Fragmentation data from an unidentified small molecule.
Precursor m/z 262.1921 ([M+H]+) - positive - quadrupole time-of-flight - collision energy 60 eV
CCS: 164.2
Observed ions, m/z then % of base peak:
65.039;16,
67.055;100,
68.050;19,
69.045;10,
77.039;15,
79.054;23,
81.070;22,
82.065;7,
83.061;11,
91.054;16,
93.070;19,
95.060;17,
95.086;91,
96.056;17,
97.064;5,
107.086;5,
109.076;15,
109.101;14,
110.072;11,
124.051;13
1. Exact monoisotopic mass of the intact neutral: 261.1841
2. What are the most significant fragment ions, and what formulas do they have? 95.086 C7H11+; 79.054 C6H7+; 67.055 C5H7+
3. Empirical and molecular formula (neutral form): C15H23N3O
4. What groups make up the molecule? amide, pyrazole
5. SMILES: CCN(C(=O)CC1CC2CCC1C2)c1cnn(C)c1
